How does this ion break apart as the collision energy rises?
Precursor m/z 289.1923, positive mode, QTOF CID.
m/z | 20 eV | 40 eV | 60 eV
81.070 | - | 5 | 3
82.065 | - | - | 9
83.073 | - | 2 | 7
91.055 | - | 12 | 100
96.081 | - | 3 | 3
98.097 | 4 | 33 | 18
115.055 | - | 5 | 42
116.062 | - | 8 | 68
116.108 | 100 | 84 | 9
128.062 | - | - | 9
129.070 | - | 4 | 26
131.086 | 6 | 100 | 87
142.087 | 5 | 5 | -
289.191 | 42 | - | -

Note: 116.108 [C6H14NO+] is the top peak at low CE, replaced by 91.055 [C7H7+] once the energy is high.
The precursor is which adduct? [M+H]+. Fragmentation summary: 131.086 C10H11+; 129.070 C10H9+; 116.108 C6H14NO+; 116.062 C9H8+; 115.055 C9H7+; 98.097 C6H12N+; 91.055 C7H7+. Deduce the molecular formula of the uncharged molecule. C17H24N2O2. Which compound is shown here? N-[(2,3-dihydro-1H-inden-5-yl)methyl]-2-(hydroxymethyl)-3-methylpyrrolidine-1-carboxamide. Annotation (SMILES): CC1CCN(C(=O)NCc2ccc3c(c2)CCC3)C1CO.
